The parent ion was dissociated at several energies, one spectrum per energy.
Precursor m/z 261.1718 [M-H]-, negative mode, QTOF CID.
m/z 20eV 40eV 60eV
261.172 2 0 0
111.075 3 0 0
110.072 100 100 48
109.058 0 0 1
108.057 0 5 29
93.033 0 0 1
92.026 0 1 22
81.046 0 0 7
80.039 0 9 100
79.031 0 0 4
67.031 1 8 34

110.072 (C5H8N3-) rules the low-energy spectrum, and 80.039 (C4H4N2-) rules the high-energy one.
Q: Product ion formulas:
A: 110.072 C5H8N3-, 108.057 C5H6N3-, 92.026 C4H2N3-, 80.039 C4H4N2-, 67.031 C3H3N2-
Q: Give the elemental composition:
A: C14H22N4O
Q: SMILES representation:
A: CN(Cc1cc[nH]n1)C(=O)NCC1(C2CC2)CCC1
